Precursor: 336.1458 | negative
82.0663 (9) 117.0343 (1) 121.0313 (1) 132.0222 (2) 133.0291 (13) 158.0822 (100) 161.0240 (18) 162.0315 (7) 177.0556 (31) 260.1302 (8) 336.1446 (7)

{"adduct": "[M-H]-", "formula": "C17H23NO6", "fragments": "177.0556 C10H9O3-; 161.0240 C9H5O3-; 158.0822 C7H12NO3-", "smiles": "COc1cccc(OC)c1CC(=O)N1CCCC1(COC)C(=O)O", "instrument": "Bruker timsTOF Pro 2", "collision_energy": "20/40/60 eV combined", "ccs": "178.1"}
